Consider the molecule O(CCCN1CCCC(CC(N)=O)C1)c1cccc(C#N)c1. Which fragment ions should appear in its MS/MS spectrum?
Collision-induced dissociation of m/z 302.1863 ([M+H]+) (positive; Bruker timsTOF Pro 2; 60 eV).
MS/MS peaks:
- above 30% of base peak: 102.0341	96.0815
- 5-30%: 138.1287	132.0448	126.0918	122.0968	110.0973	104.0497	82.0656	81.0705	79.0546	77.0391
CCS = 173.4
